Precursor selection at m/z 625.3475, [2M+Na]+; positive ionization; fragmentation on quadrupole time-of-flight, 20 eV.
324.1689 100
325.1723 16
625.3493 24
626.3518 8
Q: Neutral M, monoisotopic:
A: 301.1790
Q: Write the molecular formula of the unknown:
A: C17H23N3O2
